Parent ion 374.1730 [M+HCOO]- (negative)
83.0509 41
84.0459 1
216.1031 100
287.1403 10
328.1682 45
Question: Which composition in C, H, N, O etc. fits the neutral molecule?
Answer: C18H23N3O3
Question: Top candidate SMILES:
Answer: Cc1noc(C)c1NC(=O)NC(c1ccccc1)C1(CO)CCC1
Question: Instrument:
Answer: Bruker timsTOF Pro 2
Question: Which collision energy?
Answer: 20/40/60 eV combined
Question: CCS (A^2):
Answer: 190.5
